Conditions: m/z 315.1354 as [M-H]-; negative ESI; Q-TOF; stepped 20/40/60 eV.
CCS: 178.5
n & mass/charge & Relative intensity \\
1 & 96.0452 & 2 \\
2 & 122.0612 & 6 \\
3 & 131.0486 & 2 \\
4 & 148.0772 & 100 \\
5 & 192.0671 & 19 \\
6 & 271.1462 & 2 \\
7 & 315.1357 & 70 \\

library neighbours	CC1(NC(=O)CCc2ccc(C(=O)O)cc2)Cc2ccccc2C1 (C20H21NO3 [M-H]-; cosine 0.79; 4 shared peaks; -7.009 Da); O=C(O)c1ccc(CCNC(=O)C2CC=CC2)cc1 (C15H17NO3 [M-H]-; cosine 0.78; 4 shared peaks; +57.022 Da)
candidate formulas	C10H20N8O2S (-1.0 ppm), C17H20N2O4 (+1.2 ppm), C16H25ClO4 (-4.6 ppm); 46 CHNOPSFCl formulas within 10 ppm
formula	C17H20N2O4
precursor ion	C17H19N2O4-
smiles	Cc1noc(C)c1C(C)NC(=O)CCc1ccc(C(=O)O)cc1
